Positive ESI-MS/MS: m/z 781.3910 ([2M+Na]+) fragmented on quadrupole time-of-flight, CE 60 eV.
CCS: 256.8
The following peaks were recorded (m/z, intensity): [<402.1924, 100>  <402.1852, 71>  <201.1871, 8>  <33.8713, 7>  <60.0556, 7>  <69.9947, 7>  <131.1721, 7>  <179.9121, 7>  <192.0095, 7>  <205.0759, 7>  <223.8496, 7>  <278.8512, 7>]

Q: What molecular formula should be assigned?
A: C21H25N5O2
Q: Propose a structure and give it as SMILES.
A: COCCn1cc2c(n1)C(NC(=O)c1cnn(Cc3ccccc3)c1)CCC2
Q: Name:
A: 1-benzyl-N-[2-(2-methoxyethyl)-4,5,6,7-tetrahydro-2H-indazol-7-yl]-1H-pyrazole-4-carboxamide
